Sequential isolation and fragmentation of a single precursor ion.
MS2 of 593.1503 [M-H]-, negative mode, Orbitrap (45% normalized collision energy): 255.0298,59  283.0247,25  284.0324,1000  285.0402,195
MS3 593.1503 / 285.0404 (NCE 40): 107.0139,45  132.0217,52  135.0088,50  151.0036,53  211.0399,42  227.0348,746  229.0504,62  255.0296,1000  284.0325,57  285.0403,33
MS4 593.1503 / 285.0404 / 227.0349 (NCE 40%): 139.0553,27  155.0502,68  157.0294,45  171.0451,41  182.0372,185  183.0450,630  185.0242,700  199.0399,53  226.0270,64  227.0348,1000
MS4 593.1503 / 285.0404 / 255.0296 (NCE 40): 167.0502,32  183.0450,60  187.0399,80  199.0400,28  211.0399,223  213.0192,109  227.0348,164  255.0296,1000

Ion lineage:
C27H29O15-, minus C12H20O9 gives C15H9O6-, minus C2H2O2 gives C13H7O4-
C27H29O15-, minus C12H20O9 gives C15H9O6-, minus CH2O gives C14H7O5-
{"formula": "C27H30O15", "name": "Kaempferol-3-O-glucosyl(1-2)rhamnoside", "smiles": "CC1OC(Oc2c(-c3ccc(O)cc3)oc3cc(O)cc(O)c3c2=O)C(OC2OC(CO)C(O)C(O)C2O)C(O)C1O", "reported_from": "Ginkgo biloba"}
